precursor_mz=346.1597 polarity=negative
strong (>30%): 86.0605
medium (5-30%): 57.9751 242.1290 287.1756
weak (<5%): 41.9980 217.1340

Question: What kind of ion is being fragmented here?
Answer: [M-H]-
Question: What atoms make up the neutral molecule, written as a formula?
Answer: C18H25N3O2S
Question: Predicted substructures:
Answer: amide; aniline nitrogen; benzene ring
Question: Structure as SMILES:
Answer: C1CCCCN(C(=O)c2ccc(NC(=S)NC(=O)C(C)C)cc2)C1
Question: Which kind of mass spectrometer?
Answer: Orbitrap ID-X
Question: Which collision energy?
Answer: NCE 30%
